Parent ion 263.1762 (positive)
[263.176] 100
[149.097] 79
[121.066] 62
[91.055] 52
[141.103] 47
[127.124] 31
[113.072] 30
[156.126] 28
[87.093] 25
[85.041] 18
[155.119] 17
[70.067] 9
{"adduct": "[M+H]+", "candidate_formulas": "C8H22N8S (+0.4 ppm), C12H23FN2O3 (-1.3 ppm), C15H22N2O2 (+3.0 ppm), C13H27O3P (-3.3 ppm), C12H26N2O2S (-9.8 ppm); 8 CHNOPSFCl formulas within 10 ppm", "formula": "C15H22N2O2", "fragments": "149.097 C10H13O+, 141.103 C7H13N2O+, 127.124 C7H15N2+, 121.066 C8H9O+, 91.055 C7H7+", "groups": "amide, primary amine, benzene ring, pyrrolidine", "smiles": "CCC(Oc1cccc(C)c1)C(=O)N1CCC(N)C1", "instrument": "Bruker timsTOF Pro 2", "collision_energy": "20/40/60 eV combined", "ccs": "164.0"}
